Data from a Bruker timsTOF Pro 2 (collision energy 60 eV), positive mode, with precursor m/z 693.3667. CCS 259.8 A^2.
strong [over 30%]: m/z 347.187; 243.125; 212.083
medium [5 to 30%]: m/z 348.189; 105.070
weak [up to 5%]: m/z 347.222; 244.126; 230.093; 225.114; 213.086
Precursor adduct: [2M+H]+
Computed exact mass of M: 346.1794
Parent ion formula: C42H45N8O2+
Molecular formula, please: C21H22N4O
Identify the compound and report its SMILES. c1(C2CC2)nc(C(=O)N(C)CCc2ccccc2)nn1-c1ccccc1
